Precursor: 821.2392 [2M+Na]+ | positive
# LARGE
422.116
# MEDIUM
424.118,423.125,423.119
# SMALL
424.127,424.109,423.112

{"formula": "C20H21N3O4S", "instrument": "Bruker timsTOF Pro 2", "collision_energy": "stepped 20/40/60 eV", "ccs": "287.4"}
